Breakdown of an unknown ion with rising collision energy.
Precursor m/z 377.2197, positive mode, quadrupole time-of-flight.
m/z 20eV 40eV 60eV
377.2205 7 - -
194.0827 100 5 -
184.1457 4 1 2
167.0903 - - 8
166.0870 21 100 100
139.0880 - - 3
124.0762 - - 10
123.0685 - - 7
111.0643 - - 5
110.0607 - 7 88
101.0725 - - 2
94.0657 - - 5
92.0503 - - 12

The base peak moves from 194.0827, C10H12NO3+, at the lowest energy to 166.0870, C9H12NO2+, at the highest.
The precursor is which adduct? [M+H]+
Provide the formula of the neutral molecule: C19H28N4O4
What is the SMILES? Cc1ccn(CC(C)(O)C(=O)N2CCC(N3CCCNC3=O)CC2)c(=O)c1
